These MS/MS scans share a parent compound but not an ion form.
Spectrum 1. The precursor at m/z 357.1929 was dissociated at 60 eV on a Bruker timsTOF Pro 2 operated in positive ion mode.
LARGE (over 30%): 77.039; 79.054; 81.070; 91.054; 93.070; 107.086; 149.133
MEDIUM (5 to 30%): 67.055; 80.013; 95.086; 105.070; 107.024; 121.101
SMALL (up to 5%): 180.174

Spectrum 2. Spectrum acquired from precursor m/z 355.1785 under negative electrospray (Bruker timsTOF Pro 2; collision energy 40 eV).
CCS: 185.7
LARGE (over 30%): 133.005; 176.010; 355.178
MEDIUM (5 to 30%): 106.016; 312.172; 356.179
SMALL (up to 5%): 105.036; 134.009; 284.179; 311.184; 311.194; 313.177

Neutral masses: 356.1856 from 357.1929 as [M+H]+; 356.1858 from 355.1785 as [M-H]-.
FORMULA	C19H24N4O3
FRAGMENTS	from the [M-H]- precursor, 312.172 C18H22N3O2-; 176.010 C7H2N3O3-; 133.005 C6HN2O2-; 106.016 C5H2N2O-
SMILES	CN(CC12CC3CC(CC(C3)C1)C2)C(=O)Cn1c(=O)[nH]cc(C#N)c1=O
